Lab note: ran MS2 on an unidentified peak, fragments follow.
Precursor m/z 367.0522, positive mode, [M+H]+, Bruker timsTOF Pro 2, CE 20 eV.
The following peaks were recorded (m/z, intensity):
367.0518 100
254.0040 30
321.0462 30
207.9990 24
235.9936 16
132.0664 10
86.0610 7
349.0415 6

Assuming [M+H]+, what neutral mass results? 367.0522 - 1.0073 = 366.0449 Da.
Mass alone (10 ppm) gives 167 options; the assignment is C16H15ClN2O4S, error +2.2 ppm, RDBE 10.
MS2 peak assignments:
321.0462 C15H14ClN2O2S+, loss of formic acid (or H2O + CO) (CH2O2)
235.9936 C11H7ClNOS+, loss of C5H9NO3
207.9990 C10H7ClNS+, loss of C6H9NO4
132.0664 C5H10NO3+, loss of C11H6ClNOS
86.0610 C4H8NO+, loss of C12H8ClNO3S
Portions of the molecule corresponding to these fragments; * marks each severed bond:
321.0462 *C1COCCN1C(=O)Cc1csc(-c2ccc(Cl)cc2)n1
235.9936 *C(=O)Cc1csc(-c2ccc(Cl)cc2)n1
207.9990 *Cc1csc(-c2ccc(Cl)cc2)n1
132.0664 *N1CCOCC1C(=O)O
Solution: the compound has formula C16H15ClN2O4S and SMILES c1cc(-c2nc(CC(=O)N3CCOCC3C(=O)O)cs2)ccc1Cl.
